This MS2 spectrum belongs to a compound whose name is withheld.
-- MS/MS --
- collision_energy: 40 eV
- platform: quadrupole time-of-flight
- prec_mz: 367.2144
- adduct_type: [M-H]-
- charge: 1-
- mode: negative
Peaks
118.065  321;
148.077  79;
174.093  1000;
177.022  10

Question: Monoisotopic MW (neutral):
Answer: 368.2212
Question: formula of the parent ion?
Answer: C21H27N4O2-
Question: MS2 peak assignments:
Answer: 174.093 C11H12NO-; 148.077 C9H10NO-; 118.065 C8H8N-
Question: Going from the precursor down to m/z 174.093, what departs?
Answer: C10H15N3O
Question: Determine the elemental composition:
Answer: C21H28N4O2
Question: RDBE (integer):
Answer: 10
Question: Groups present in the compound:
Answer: amide; urea; benzene ring; piperidine
Question: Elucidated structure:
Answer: c1ccn(C2CCN(C(=O)NC(C)c3ccc(NC(=O)CC)cc3)CC2)c1
Question: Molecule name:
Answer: N-[1-(4-propanamidophenyl)ethyl]-4-(1H-pyrrol-1-yl)piperidine-1-carboxamide
